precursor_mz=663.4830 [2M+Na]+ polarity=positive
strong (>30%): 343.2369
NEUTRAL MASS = 320.2464
FORMULA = C19H32N2O2
INSTRUMENT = Bruker timsTOF Pro 2
COLLISION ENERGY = 60 eV
CCS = 264.6
